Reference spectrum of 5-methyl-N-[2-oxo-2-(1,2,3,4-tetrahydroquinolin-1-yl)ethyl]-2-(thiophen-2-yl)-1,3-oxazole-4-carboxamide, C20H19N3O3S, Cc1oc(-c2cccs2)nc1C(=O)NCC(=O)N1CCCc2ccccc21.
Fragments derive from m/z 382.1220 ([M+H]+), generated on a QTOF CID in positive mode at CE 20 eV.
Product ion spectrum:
134.0970 16 C9H12N+
192.0125 16 C9H6NO2S+
221.0383 100
249.0333 66
CCS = 268.3
